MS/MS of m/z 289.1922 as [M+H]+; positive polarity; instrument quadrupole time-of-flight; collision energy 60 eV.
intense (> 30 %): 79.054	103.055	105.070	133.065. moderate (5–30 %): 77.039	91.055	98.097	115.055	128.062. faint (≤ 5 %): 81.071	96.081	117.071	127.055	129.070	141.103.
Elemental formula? C17H24N2O2. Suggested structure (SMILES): NCC1CCCCN1C(=O)CC1OCCc2ccccc21.
